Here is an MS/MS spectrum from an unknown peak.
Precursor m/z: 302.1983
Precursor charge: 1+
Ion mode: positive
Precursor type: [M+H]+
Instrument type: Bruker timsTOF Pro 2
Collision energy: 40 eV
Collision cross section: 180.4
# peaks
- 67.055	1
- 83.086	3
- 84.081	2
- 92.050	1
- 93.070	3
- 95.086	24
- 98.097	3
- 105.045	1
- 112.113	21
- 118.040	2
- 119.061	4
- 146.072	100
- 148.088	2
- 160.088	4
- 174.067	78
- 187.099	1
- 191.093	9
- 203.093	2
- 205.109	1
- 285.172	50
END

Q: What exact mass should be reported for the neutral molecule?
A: 301.1903
Q: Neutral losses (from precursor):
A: H3N (ammonia) to 285.172
Q: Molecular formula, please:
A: C16H23N5O
Q: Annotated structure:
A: Cc1cc(C(=O)N2CCCC(C)C2CN)c2cnn(C)c2n1
Q: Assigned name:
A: 1-(1-{1,6-dimethyl-1H-pyrazolo[3,4-b]pyridine-4-carbonyl}-3-methylpiperidin-2-yl)methanamine
